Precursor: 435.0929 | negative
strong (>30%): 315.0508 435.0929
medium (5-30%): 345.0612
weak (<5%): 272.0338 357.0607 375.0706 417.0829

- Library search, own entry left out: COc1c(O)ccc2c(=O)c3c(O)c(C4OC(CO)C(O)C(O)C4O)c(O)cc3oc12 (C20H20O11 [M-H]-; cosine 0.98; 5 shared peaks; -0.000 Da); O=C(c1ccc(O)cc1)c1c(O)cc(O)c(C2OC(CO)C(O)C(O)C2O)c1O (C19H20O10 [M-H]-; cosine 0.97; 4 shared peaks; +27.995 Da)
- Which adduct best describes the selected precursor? [M-H]-
- Which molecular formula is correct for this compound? C20H20O11
- Peak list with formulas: 345.0612 C17H13O8-, 315.0508 C16H11O7-
- What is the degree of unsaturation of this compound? 11
- Compound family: Benzopyrans
- NP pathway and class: Shikimates and Phenylpropanoids > Xanthones
- Best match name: 7-O-Methylmangiferin
- Write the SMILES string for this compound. COc1cc2c(=O)c3c(O)c(C4OC(CO)C(O)C(O)C4O)c(O)cc3oc2cc1O
- Instrument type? Orbitrap ID-X
- Collision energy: NCE 20
